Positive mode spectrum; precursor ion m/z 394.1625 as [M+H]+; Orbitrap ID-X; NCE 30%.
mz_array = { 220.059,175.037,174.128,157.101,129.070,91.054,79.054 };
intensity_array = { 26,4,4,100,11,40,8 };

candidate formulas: C21H22F3NO3 (+0.1 ppm), C13H29FNO9P (-3.0 ppm), C24H21F2NO2 (+3.0 ppm); 55 CHNOPSFCl formulas within 5 ppm
formula: C21H22F3NO3
diagnostic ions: 91.054 = benzyl/tropylium
smiles: O=C(Cc1ccc(OC(F)(F)F)cc1)NC1CCC(O)(c2ccccc2)CC1
